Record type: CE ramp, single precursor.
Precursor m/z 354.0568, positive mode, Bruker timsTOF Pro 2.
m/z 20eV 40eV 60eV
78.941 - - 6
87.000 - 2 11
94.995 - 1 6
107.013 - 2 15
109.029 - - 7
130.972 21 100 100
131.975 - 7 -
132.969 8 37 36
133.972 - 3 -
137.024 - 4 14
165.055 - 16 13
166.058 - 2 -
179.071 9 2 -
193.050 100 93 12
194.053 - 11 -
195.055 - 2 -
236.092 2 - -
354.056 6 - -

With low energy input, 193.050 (C10H9O4+) is the prominent product ion; with high energy input, 130.972 (C5H4ClS+) is.
Question: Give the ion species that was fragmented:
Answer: [M+H]+
Question: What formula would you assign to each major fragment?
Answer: 193.050 C10H9O4+, 165.055 C9H9O3+, 137.024 C7H5O3+, 130.972 C5H4ClS+, 107.013 C6H3O2+
Question: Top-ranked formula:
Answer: C16H16ClNO4S
Question: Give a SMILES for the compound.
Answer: C1COc2c(OC)cc(C(=O)N(C)Cc3ccc(Cl)s3)cc2O1
